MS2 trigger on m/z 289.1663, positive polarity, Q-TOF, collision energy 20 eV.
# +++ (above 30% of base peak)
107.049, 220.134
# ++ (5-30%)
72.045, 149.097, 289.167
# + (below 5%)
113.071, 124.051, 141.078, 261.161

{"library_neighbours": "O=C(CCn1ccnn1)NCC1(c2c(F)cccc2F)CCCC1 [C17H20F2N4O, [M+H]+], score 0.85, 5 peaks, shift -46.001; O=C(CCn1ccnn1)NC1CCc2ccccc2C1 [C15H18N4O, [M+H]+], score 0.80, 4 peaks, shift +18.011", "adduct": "[M+H]+", "candidate_formulas": "C15H20N4O2 (+1.4 ppm), C10H23F3N4S (-1.8 ppm), C15H28OS2 (+3.0 ppm), C13H25N2O3P (-4.4 ppm); 15 CHNOPSFCl formulas within 10 ppm", "formula": "C15H20N4O2", "fragments": "220.134 C13H18NO2+; 149.097 C10H13O+; 107.049 C7H7O+", "smiles": "n1ccn(CCC(=O)NC(C)CCc2ccc(O)cc2)n1"}
